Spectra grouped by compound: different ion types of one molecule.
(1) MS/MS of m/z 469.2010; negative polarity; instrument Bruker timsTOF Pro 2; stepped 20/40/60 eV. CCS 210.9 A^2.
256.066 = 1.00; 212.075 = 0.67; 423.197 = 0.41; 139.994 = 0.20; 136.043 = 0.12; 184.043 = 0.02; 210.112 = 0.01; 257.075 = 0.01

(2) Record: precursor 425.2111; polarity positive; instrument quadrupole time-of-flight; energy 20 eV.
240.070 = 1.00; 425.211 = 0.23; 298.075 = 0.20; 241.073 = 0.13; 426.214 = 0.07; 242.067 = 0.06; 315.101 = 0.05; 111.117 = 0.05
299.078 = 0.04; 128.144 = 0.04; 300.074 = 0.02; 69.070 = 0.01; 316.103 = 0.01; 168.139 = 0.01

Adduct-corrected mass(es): 424.2028 from 469.2010 as [M+HCOO]-; 424.2038 from 425.2111 as [M+H]+.
formula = C21H32N2O5S
fragments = from the [M+H]+ precursor, 298.075 C13H16NO5S+; 240.070 C11H14NO3S+; 128.144 C8H18N+; 111.117 C8H15+
smiles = C(C)N(CC)S(=O)(=O)c1ccc(C(=O)OCC(=O)NC2CCCC(C)C2C)cc1
